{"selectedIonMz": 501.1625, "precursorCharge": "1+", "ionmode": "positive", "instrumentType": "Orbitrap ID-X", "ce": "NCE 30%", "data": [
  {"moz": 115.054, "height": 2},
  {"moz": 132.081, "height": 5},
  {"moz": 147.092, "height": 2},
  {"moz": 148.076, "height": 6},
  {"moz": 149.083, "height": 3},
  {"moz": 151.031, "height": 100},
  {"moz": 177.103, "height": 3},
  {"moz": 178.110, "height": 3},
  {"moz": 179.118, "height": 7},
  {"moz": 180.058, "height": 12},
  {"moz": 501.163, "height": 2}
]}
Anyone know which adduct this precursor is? [M+H]+
How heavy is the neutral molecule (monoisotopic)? 500.1537
Molecular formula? C26H29ClN2O4S
Unsaturation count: 13
Predicted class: Sulfanilides
What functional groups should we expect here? alcohol, methoxy, tertiary amine, aniline nitrogen, sulfonamide, benzene ring, aryl chloride
Putative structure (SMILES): COc1ccc(S(=O)(=O)N(CCO)c2ccccc2CN(C)CC=Cc2ccc(Cl)cc2)cc1
Compound: kn-93
